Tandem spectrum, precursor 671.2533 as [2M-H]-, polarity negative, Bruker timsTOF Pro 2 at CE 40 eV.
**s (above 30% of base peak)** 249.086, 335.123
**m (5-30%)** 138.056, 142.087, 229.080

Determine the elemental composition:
C14H19F3N2O4
Calculate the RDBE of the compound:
5
2D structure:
C(N1CC(C(=O)N(CC(C)C(=O)O)C2CC2)CC1=O)C(F)(F)F
